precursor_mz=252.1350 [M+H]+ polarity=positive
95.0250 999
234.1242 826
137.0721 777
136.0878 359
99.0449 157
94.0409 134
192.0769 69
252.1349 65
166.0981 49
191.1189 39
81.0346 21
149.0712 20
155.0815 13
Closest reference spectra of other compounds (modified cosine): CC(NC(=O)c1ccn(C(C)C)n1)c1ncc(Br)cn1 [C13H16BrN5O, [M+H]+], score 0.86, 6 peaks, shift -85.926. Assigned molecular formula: C12H17N3O3. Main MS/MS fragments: 234.1242 C12H16N3O2+; 192.0769 C9H10N3O2+; 166.0981 C8H12N3O+; 137.0721 C7H9N2O+; 136.0878 C7H10N3+; 99.0449 C5H7O2+; 95.0250 C4H3N2O+; 94.0409 C4H4N3+. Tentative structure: CC(C)n1ccc(C(=O)NCC2(C(=O)O)CC2)n1. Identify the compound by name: 1-({[1-(propan-2-yl)-1H-pyrazol-3-yl]formamido}methyl)cyclopropane-1-carboxylic acid. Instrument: Bruker timsTOF Pro 2. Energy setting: 20/40/60 eV combined. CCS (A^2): 159.1.
